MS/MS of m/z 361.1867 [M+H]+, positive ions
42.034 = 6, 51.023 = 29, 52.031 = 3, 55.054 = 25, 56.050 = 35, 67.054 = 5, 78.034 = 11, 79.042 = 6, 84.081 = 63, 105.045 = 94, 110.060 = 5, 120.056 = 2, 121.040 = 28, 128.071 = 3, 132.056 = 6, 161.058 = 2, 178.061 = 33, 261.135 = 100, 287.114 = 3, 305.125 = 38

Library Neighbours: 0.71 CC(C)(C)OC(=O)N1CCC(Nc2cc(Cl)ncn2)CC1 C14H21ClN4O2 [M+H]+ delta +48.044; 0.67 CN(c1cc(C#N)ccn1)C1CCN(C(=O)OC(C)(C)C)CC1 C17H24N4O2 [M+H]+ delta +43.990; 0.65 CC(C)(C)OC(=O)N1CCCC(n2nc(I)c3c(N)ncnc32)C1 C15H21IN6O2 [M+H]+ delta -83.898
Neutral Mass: 360.1798
Formula: C18H24N4O4
Precursor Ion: C18H25N4O4+
Fragments: 261.135 C13H17N4O2+; 105.045 C6H5N2+; 84.081 C5H10N+
Neutral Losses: C5H8O2 (a Boc group, as isobutene + CO2) to 261.135
Smiles: CC(C)(C)OC(=O)N1CCC(OCc2nc(-c3ccncc3)no2)CC1
Name: 1-Piperidinecarboxylic acid, 4-[3-(4-pyridinyl)-1,2,4-oxadiazol-5-yl]methoxy]-, 1,1-dimethylethyl ester
Instrument: Orbitrap ID-X, MSn scans merged into one pseudo-MS2
Collision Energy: NCE 15/20/40/60 merged
